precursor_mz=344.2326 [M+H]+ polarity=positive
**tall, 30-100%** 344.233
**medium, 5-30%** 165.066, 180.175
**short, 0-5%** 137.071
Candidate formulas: C15H30ClN7 (+0.6 ppm), C10H27F2N9O2 (-0.7 ppm), C20H29N3O2 (-1.9 ppm), C11H31FN7O2P (-2.2 ppm), C12H31ClFN7O (-2.7 ppm); 10 CHNOPSFCl formulas within 5 ppm
MolecularFormula: C20H29N3O2
Can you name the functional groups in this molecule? amide, pyrazole
Candidate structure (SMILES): CN(CC12CC3CC(CC(C3)C1)C2)C(=O)c1cn[nH]c1C1CCOC1
Instrument: Orbitrap ID-X
CE: NCE 20%
